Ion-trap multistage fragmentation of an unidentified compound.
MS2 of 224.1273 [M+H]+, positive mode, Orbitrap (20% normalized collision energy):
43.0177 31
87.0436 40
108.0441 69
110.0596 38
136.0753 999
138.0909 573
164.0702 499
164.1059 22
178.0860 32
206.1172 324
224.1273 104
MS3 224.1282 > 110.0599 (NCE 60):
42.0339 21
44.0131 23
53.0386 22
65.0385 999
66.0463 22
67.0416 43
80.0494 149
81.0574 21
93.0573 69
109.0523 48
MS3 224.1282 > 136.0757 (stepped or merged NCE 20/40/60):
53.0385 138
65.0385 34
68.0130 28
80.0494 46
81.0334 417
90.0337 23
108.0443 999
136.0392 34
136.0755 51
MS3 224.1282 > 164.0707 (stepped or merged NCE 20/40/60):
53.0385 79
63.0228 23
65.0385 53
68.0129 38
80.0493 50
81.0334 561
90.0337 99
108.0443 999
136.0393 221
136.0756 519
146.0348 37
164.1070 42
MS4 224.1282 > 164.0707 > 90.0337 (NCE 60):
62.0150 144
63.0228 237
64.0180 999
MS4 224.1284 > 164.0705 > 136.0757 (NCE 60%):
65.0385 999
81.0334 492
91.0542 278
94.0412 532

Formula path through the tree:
C12H18NO3+ -(C6H10O2)-> C6H8NO+
C12H18NO3+ -(C4H8O2)-> C8H10NO+
C12H18NO3+ -(C3H8O)-> C9H10NO2+ -(C3H6O2)-> C6H4N+
C12H18NO3+ -(C3H8O)-> C9H10NO2+ -(CO)-> C8H10NO+
formula	C12H17NO3
name	Bucetin
smiles	CCOc1ccc(NC(=O)CC(C)O)cc1
